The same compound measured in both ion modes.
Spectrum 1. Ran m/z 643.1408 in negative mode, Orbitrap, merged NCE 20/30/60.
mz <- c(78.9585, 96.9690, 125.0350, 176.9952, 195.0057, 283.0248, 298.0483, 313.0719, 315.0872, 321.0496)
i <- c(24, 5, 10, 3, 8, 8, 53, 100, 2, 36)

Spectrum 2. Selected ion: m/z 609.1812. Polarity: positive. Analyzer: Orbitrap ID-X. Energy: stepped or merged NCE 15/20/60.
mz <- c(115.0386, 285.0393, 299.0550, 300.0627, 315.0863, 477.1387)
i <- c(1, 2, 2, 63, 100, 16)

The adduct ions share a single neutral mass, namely 608.1714 from 643.1408 as [M+Cl]-, 608.1739 from 609.1812 as [M+H]+.
Formula: C28H32O15
Fragments: from the [M+H]+ precursor, 477.1387 C23H25O11+, 315.0863 C17H15O6+, 300.0627 C16H12O6+
Np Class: Shikimates and Phenylpropanoids; Isoflavonoids; Isoflavones
Smiles: COc1ccc(-c2coc3cc(OC4OC(COC5OCC(O)C(O)C5O)C(O)C(O)C4O)c(OC)c(O)c3c2=O)cc1
Name: Kakkalide
Reported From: Pueraria montana
